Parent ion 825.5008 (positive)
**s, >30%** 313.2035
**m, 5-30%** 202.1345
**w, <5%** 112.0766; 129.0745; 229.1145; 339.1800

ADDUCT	[2M+H]+
FORMULA	C23H32N4O3
FRAGMENTS	313.2035 C18H25N4O+; 202.1345 C12H16N3+; 112.0766 C6H10NO+
SMILES	CC(C)(C)OC(=O)N1CCC(C(=O)N2CCC(c3c[nH]c4ncccc34)CC2)CC1
INSTRUMENT	Bruker timsTOF Pro 2
COLLISION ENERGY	60 eV
CCS	288.2
